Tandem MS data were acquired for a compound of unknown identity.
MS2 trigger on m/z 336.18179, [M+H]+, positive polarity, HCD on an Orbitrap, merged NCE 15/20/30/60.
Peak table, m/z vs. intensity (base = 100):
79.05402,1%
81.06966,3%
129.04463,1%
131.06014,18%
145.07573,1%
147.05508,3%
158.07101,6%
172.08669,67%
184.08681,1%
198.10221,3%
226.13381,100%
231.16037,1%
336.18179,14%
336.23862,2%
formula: C19H21N5O
smiles: Cc1cnc(OCC2CCCN(c3cnc4ccccc4n3)C2)nc1
